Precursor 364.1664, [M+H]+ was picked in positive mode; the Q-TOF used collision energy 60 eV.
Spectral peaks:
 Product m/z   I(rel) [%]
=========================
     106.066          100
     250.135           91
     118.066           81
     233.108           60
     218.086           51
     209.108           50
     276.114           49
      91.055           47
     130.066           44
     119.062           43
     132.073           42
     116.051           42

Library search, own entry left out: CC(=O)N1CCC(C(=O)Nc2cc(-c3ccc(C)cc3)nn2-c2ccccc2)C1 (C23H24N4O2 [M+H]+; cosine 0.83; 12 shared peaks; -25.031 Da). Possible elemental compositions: C21H21N3O3 (+2.3 ppm), C20H26ClNO3 (-2.7 ppm), C16H27F2N3S2 (-6.4 ppm), C14H18FN9O2 (+6.5 ppm), C14H28ClF2NO5 (-9.0 ppm); 68 CHNOPSFCl formulas within 10 ppm. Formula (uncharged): C21H21N3O3. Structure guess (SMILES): Cc1ccc(-c2cc(NC(=O)C3COCCO3)n(-c3ccccc3)n2)cc1.
